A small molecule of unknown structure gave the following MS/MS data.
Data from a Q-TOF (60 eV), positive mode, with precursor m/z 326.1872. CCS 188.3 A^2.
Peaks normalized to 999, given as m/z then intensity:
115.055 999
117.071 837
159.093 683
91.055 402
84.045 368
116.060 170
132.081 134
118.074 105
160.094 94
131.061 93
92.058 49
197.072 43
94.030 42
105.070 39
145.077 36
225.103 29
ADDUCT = [M+H]+
FORMULA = C19H23N3O2
SMILES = n1c(-c2ccc3c(c2)CCC3)noc1C1CC(=O)N(C(C)(C)C)C1
